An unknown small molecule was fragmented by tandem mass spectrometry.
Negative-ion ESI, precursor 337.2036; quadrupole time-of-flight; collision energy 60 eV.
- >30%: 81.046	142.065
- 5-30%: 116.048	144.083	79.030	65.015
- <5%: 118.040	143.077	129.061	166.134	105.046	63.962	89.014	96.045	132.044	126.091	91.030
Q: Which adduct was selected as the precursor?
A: [M-H]-
Q: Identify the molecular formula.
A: C20H26N4O
Q: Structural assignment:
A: Cn1cc(C(NC(=O)CCc2c[nH]c3ccccc23)C(C)(C)C)cn1
